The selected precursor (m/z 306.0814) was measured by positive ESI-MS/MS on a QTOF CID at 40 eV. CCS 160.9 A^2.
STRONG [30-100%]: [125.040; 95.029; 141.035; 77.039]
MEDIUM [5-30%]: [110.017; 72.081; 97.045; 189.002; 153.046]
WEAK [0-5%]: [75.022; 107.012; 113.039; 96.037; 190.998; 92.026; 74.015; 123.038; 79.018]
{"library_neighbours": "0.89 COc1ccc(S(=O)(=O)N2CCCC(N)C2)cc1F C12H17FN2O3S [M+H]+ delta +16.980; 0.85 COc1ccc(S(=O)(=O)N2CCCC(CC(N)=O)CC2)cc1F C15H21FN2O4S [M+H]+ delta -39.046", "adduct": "[M+H]+", "formula": "C12H16FNO5S", "smiles": "CCCN(CC(=O)O)S(=O)(=O)c1ccc(OC)c(F)c1"}
